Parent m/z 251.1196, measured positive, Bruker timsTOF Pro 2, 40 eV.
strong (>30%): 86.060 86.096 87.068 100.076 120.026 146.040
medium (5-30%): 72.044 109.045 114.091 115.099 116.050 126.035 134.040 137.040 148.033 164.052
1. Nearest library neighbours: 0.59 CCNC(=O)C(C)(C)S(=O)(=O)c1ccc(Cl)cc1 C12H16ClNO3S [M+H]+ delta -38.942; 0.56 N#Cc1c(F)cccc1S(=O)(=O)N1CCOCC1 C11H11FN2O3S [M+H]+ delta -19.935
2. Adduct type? [M+H]+
3. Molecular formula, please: C13H15FN2O2
4. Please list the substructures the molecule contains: amide; nitrile; benzene ring; aryl fluoride
5. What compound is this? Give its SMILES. CCCNC(=O)C(C)Oc1ccc(C#N)c(F)c1
6. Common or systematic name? 2-(4-cyano-3-fluorophenoxy)-N-propylpropanamide
